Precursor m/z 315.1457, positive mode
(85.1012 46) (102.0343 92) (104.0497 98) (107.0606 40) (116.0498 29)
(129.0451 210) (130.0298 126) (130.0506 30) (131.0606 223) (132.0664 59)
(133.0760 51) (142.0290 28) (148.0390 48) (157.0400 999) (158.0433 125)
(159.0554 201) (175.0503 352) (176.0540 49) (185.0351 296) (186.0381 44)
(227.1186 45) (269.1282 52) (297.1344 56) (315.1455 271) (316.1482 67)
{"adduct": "[M+H]+", "formula": "C16H18N4O3", "smiles": "CC(CC(=O)Nc1ccc(-n2cc(C(=O)O)nn2)cc1)C1CC1", "instrument": "Bruker timsTOF Pro 2", "collision_energy": "20/40/60 eV combined", "ccs": "187.6"}
